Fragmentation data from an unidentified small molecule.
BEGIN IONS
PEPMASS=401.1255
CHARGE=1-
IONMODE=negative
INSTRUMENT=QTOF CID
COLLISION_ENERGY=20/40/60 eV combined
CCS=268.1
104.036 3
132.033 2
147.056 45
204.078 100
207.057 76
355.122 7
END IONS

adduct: [M+HCOO]-
formula: C18H17FN4O3
smiles: Cc1nc2cc(NC(=O)CNC(=O)NCc3ccc(F)cc3)ccc2o1
